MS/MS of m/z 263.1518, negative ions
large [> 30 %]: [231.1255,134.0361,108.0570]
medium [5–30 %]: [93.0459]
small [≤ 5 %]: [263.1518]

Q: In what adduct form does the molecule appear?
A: [M-H]-
Q: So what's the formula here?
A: C13H20N4O2
Q: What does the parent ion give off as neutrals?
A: CH4O (methanol) to 231.1255
Q: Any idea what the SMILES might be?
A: COC1(C)CCCN(C(=O)Nc2ccnnc2C)C1
Q: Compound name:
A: 3-methoxy-3-methyl-N-(3-methylpyridazin-4-yl)piperidine-1-carboxamide
Q: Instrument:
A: Bruker timsTOF Pro 2
Q: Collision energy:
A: 40 eV
Q: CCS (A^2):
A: 165.0
